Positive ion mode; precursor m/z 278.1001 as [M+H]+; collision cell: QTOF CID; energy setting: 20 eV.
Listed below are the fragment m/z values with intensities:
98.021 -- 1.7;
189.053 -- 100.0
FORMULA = C12H14F3NO3
SMILES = O(C)c1ccc(C(NC(=O)C(C)O)C(F)(F)F)cc1
